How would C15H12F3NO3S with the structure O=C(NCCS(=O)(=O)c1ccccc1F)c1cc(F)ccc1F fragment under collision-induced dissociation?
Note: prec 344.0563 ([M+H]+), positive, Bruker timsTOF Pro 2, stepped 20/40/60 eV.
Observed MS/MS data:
large (over 30%): 141.015. medium (5 to 30%): 113.020, 158.992, 184.057 [C9H8F2NO+], 187.023, 326.046 [C15H11F3NO2S+], 344.057 [C15H13F3NO3S+]. small (up to 5%): 95.030.
CCS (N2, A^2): 169.1
